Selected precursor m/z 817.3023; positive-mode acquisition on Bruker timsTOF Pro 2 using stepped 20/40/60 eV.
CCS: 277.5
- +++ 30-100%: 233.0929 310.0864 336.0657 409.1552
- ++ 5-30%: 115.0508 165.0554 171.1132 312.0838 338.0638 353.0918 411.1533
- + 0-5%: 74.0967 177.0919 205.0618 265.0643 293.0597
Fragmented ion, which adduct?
[2M+H]+
exact_mass_neutral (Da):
408.1467
Empirical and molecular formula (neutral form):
C18H24N4O5S
Can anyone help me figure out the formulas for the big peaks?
265.0643 C12H13N2O3S+, 115.0508 C4H7N2O2+, 74.0967 C4H12N+
Connectivity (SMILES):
COc1cc(OC)cc(-c2nnc(SC(C)C(=O)NC(=O)NC(C)(C)C)o2)c1
